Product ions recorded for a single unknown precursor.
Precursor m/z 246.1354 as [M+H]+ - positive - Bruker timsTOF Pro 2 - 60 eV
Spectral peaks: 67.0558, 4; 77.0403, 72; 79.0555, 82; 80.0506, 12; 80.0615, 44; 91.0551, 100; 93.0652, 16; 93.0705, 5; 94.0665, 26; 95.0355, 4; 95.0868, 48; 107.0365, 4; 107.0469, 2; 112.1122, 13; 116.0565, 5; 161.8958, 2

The [M+H]+ assignment implies a neutral mass of 246.1354 - 1.0073 = 245.1281 Da.
Formula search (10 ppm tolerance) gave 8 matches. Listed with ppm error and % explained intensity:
C12H15N5O +1.9 ppm, 99%
C9H16FN5O2 -2.8 ppm, 99%
C10H20N3O2P -4.9 ppm, 99%
Parsimony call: C12H15N5O (+1.9 ppm, RDBE 8) beats C9H16FN5O2, which covers the fragments equally but needs more heteroatom kinds.
What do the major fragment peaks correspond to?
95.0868 C7H11+, loss of C5H5N5O
91.0551 C7H7+, loss of C5H9N5O
80.0615 C6H8+, loss of C6H8N5O
79.0555 C6H7+, loss of C6H9N5O
77.0403 C6H5+, loss of C6H11N5O
Taken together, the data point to N-({[1,1'-bi(cyclopropane)]-1-yl}methyl)-2-(3-cyano-1H-1,2,4-triazol-1-yl)acetamide (C12H15N5O; C(#N)c1ncn(CC(=O)NCC2(C3CC3)CC2)n1).
